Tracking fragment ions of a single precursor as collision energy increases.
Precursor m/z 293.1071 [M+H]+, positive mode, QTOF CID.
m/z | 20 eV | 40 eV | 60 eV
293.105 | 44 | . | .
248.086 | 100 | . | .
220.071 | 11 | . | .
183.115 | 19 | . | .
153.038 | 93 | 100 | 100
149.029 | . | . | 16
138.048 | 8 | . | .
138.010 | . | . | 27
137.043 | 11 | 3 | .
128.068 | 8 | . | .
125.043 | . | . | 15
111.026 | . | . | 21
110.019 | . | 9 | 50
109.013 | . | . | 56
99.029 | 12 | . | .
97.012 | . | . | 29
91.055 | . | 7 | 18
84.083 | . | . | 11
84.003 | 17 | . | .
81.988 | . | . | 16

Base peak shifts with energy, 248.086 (C12H14N3OS+) first, then 153.038 (C8H9OS+) at the top of the ramp.
Fragments: 248.086 C12H14N3OS+, 153.038 C8H9OS+, 149.029 C8H7NS+, 137.043 C8H9S+, 125.043 C7H9S+, 111.026 C6H7S+, 110.019 C6H6S+, 97.012 C5H5S+
Formula: C13H16N4O2S
Smiles: CCc1sc(C(=O)Nc2cnn(CC(N)=O)c2)cc1C
